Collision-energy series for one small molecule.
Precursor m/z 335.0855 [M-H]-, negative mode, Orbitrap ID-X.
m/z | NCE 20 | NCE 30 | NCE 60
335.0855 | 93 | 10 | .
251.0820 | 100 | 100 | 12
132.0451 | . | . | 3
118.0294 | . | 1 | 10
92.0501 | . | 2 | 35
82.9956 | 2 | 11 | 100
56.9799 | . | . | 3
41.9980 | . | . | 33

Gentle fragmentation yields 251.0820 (C15H11N2O2-) as the main ion, while stronger fragmentation makes 82.9956 (C4H3S-) the main ion.
Note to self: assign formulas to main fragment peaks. 251.0820 C15H11N2O2-, 92.0501 C6H6N-, 82.9956 C4H3S-, 41.9980 CNO-. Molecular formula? C19H16N2O2S. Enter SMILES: Cc1cccc(NC(=O)c2cccc(NC(=O)c3cccs3)c2)c1.
